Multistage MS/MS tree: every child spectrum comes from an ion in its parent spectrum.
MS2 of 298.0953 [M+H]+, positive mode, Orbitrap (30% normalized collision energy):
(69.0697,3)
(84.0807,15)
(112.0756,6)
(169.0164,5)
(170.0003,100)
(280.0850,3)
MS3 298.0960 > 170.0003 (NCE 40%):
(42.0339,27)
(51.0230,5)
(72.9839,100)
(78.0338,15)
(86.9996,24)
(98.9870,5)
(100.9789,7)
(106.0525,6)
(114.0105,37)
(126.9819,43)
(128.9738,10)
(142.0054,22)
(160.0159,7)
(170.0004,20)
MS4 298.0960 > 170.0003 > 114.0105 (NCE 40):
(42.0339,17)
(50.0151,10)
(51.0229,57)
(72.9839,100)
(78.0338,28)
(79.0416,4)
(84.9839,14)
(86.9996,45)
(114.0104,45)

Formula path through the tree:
C13H17ClN3O3+ -(C6H12N2O)-> C7H5ClNO2+ -(C2O2)-> C5H5ClN+
FORMULA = C13H16ClN3O3
SMILES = COc1ncc(C(=O)NC2CCCCNC2=O)cc1Cl
